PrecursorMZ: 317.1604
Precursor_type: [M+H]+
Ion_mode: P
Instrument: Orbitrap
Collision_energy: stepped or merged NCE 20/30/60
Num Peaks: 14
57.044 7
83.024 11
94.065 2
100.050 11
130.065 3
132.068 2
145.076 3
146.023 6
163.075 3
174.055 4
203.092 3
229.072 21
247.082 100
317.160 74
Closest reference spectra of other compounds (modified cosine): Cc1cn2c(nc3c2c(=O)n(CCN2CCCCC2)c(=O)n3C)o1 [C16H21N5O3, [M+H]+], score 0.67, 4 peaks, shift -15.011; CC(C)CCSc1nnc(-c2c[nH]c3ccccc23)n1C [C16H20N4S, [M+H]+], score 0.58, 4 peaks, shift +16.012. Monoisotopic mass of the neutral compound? 316.1535. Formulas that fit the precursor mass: C16H28O2S2 (+0.2 ppm), C12H24F3N2O2P (+1.2 ppm), C16H20N4O3 (-1.3 ppm), C11H20F4N4O2 (+2.8 ppm); 20 CHNOPSFCl formulas within 5 ppm. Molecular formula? C16H20N4O3. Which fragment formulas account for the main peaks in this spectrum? 247.082 C11H11N4O3+; 229.072 C11H9N4O2+; 146.023 C8H4NO2+. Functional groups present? ester; aniline nitrogen; benzene ring. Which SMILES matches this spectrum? C(CCCC)OC(=O)c1ccc(Nc2nc(=O)[nH]nc2C)cc1. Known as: pentyl 4-[(6-methyl-3-oxo-2,3-dihydro-1,2,4-triazin-5-yl)amino]benzoate.
